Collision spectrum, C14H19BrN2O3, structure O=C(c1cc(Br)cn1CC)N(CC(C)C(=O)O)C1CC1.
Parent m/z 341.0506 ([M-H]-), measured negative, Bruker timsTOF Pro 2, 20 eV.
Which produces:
255.014 100 = C10H12BrN2O-; 226.982 19 = C8H8BrN2O-; 341.051 19 = C14H18BrN2O3-; 143.945 9 = C4H3BrN-; 171.977 4 = C6H7BrN-
